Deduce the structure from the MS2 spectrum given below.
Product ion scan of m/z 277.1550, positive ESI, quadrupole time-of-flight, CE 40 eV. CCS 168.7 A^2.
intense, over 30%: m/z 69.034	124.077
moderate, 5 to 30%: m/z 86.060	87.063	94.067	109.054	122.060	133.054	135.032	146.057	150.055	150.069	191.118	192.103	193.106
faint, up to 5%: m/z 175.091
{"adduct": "[M+H]+", "formula": "C15H20N2O3", "smiles": "COc1ccccc1NC(=O)CCCNC(=O)C1CC1"}
